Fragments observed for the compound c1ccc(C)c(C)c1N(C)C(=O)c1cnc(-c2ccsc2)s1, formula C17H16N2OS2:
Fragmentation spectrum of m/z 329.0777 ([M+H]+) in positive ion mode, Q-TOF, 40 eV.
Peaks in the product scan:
105.0709 27 C8H9+
126.9678 16
134.0971 60 C9H12N+
162.0923 34 C10H12NO+
165.9788 17 C7H4NS2+
166.9863 17 C7H5NS2+
193.9735 13 C8H4NOS2+
329.0787 100 C17H17N2OS2+
